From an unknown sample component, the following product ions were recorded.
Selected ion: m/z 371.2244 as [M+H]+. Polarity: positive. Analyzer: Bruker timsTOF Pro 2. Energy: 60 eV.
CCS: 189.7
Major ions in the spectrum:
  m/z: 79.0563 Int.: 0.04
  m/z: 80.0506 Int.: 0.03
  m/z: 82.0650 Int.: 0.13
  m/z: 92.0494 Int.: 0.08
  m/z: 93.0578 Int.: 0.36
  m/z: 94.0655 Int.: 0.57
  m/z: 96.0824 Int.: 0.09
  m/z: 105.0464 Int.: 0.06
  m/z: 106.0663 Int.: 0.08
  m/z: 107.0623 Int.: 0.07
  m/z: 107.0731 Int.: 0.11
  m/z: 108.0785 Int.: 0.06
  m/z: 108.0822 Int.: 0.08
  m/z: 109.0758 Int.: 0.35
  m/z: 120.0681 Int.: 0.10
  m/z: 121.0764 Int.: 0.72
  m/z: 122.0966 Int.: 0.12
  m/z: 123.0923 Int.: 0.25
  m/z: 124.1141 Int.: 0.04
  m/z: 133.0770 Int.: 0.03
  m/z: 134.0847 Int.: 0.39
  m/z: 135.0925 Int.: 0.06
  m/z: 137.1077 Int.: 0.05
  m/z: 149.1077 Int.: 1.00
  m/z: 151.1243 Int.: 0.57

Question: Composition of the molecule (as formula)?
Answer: C21H27FN4O
Question: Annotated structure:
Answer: CCN(C)c1ccc(CN2CCC(C(=O)Nc3ccc(F)cc3)CC2)cn1
